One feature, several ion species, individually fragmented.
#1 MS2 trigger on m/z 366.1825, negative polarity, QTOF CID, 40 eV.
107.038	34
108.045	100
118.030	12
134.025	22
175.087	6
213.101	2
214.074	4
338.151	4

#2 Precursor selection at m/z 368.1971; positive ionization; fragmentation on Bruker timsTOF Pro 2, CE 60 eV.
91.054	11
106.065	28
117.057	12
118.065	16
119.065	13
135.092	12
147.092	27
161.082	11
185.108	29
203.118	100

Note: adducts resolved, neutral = 367.1898 from 366.1825 as [M-H]-; 367.1898 from 368.1971 as [M+H]+.
FORMULA	C21H25N3O3
FRAGMENTS	from the [M-H]- precursor, 175.087 C10H11N2O-, 134.025 C7H4NO2-, 118.030 C7H4NO-, 108.045 C6H6NO-, 107.038 C6H5NO-
SMILES	CCOc1ccccc1NC(=O)C(C)Nc1cccc(N2CCCC2=O)c1
